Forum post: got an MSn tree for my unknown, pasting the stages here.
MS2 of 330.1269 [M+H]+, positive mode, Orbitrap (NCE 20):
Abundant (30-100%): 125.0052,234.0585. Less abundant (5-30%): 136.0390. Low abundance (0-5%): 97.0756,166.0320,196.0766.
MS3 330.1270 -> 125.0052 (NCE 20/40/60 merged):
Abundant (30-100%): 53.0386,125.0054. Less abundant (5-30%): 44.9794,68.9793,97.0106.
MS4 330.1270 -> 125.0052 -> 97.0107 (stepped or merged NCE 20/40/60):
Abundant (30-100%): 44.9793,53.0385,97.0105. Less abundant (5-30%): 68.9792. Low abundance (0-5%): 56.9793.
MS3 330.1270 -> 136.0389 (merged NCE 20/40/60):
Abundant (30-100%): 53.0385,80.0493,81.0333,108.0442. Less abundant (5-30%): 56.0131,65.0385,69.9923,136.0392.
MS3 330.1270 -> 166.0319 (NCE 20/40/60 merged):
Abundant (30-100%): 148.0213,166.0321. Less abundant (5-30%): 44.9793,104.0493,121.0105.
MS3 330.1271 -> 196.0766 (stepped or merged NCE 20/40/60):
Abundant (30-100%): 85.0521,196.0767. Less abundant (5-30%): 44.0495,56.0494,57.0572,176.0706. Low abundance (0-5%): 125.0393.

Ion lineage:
C17H20N3O2S+ -(C11H15N3O)-> C6H5OS+ -(CO)-> C5H5S+
C17H20N3O2S+ -(C10H14N2S)-> C7H6NO2+
C17H20N3O2S+ -(C9H12N2O)-> C8H8NOS+
1. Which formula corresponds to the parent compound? C17H19N3O2S
2. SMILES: Cc1csc(C(=O)NCC(c2ccco2)n2nc(C)cc2C)c1
